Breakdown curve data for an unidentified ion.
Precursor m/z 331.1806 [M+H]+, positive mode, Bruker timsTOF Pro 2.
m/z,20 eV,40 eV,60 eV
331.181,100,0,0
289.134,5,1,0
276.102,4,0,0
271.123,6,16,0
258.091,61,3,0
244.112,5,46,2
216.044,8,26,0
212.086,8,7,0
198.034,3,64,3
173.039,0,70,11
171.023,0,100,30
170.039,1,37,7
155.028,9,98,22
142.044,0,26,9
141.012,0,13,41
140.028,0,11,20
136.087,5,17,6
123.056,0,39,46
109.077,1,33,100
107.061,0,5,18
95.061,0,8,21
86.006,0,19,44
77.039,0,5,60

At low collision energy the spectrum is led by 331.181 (C14H27N4O3S+); at high energy, 109.077 (C6H9N2+) takes over.
{"fragments": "271.123 C11H19N4O2S+, 258.091 C10H16N3O3S+, 244.112 C10H18N3O2S+, 216.044 C7H10N3O3S+, 198.034 C7H8N3O2S+, 170.039 C6H8N3OS+, 155.028 C6H7N2OS+, 141.012 C5H5N2OS+", "formula": "C14H26N4O3S", "smiles": "CCN(CC)S(=O)(=O)c1c(C)nn(CC(=O)NC(C)C)c1C"}
